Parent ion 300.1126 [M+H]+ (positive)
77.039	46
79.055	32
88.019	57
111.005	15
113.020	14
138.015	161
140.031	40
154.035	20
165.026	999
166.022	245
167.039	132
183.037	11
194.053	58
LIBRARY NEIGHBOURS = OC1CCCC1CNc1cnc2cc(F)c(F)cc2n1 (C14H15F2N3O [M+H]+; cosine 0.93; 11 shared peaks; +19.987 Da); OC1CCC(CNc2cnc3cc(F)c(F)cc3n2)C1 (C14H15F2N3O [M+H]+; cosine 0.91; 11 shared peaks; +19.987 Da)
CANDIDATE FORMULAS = C9H11F2N9O (-0.5 ppm), C14H13F4N3 (+2.6 ppm), C12H10FN9 (+3.4 ppm), C9H14FN9S (-7.9 ppm), C13H15F2N3O3 (-9.4 ppm); 35 CHNOPSFCl formulas within 10 ppm
FORMULA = C14H13F4N3
FRAGMENTS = 194.053 C9H6F2N3+, 165.026 C8H3F2N2+, 79.055 C6H7+, 77.039 C6H5+
DIAGNOSTIC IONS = 77.039 = phenyl
SMILES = Fc1cc2ncc(NCC3CCCC3(F)F)nc2cc1F
INSTRUMENT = Bruker timsTOF Pro 2
COLLISION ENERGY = 60 eV
CCS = 161.2
